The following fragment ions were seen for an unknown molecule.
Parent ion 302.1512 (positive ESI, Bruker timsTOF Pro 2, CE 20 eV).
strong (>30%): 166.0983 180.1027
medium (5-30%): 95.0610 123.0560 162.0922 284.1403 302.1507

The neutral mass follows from [M+H]+ as 302.1512 - 1.0073 = 301.1439 Da.
Note: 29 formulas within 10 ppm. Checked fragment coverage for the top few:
C13H20FN3O4 +0.5 ppm, 100%
C16H19N3O3 +4.3 ppm, 100%
C11H20ClN7O +7.1 ppm, 100%
Candidate C16H19N3O3 preferred (+4.3 ppm, RDBE 9); candidates such as C13H20FN3O4 achieve the same coverage only with more heteroatom kinds.
With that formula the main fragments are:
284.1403 C16H18N3O2+, loss of water (H2O)
180.1027 C10H14NO2+, loss of C6H6N2O
166.0983 C8H12N3O+, loss of C8H8O2
162.0922 C10H12NO+, loss of C6H8N2O2
123.0560 C6H7N2O+, loss of C10H13NO2
95.0610 C5H7N2+, loss of C11H13NO3
Fragmentation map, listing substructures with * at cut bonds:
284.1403 *CC1c2ccccc2OCCN1C(=O)Cc1cnn(C)c1
180.1027 *N1CCOc2ccccc2C1CO
166.0983 *CCN(*)C(=O)Cc1cnn(C)c1
162.0922 *CC1c2ccccc2OCCN1*
Annotation: Cn1cc(CC(=O)N2CCOc3ccccc3C2CO)cn1, C16H19N3O3
